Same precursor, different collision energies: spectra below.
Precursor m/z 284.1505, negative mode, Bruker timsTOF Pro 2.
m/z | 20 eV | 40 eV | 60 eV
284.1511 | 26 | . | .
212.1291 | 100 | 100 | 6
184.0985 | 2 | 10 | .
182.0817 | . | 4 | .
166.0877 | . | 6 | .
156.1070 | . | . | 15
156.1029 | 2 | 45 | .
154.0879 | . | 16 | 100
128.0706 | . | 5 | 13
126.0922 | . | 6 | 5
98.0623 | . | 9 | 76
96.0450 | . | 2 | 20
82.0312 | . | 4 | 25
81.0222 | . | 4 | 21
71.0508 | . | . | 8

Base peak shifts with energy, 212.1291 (C11H18NO3-) first, then 154.0879 (C8H12NO2-) at the top of the ramp.
{"adduct": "[M-H]-", "formula": "C14H23NO5", "smiles": "CCOC1CC1C(=O)N(CCC(=O)O)C1CCOCC1"}
